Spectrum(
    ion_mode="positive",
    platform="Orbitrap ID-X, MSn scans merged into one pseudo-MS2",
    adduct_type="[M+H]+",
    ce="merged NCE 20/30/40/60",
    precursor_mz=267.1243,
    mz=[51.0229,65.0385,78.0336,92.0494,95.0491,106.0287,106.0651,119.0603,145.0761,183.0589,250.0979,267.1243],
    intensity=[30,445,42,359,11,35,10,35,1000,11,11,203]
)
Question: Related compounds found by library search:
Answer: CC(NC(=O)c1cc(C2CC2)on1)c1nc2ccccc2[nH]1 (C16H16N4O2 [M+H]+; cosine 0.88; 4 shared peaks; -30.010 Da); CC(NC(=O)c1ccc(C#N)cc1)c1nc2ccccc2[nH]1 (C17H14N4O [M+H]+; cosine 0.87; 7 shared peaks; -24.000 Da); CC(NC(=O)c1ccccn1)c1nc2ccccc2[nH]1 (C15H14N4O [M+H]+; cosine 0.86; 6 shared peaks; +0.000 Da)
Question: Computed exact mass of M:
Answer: 266.1168
Question: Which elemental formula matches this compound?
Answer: C15H14N4O
Question: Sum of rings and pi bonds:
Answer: 11
Question: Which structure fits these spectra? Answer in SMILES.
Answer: n1cccc(C(=O)NC(C)c2nc3ccccc3[nH]2)c1
